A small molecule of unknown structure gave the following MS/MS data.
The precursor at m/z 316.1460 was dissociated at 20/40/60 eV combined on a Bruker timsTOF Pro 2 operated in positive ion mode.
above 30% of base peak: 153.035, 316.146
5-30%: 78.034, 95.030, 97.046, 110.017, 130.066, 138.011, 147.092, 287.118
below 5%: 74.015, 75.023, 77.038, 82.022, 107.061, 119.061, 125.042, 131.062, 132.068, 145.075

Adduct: [M+H]+
Formula: C17H18FN3O2
Smiles: C(=O)(NC1CCN(c2ccccn2)C1)c1cc(F)ccc1OC
